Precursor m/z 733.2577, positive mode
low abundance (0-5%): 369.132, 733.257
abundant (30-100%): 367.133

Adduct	[2M+H]+
Formula	C17H22N2O5S
Instrument	Bruker timsTOF Pro 2
Collision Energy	20 eV
Ccs	262.7
